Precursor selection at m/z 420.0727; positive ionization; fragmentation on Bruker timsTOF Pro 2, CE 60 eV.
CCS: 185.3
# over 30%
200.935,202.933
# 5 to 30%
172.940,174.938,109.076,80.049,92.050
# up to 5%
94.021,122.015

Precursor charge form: [M+H]+. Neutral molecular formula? C19H19BrFN3O2. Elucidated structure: n1cccc(CNC(=O)C2CCN(C(=O)c3ccc(Br)cc3F)CC2)c1.
